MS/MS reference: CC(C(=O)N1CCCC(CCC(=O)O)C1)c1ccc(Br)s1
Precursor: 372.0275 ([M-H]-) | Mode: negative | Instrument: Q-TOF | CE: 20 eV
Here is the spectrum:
78.9185 100 Br-
156.1025 5 C8H14NO2-
199.0635 7
232.1360 21
292.0997 54 C15H18NO3S-
372.0231 55 C15H19BrNO3S-
